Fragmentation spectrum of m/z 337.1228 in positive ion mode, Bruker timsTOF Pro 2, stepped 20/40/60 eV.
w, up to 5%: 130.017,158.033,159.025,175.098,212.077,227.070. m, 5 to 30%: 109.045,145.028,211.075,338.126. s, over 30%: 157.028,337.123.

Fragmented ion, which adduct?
[M+H]+
Provide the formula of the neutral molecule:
C16H18ClFN4O
Inferred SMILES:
Nc1ncnc(N2CCC(CO)(Cc3ccc(F)cc3)C2)c1Cl
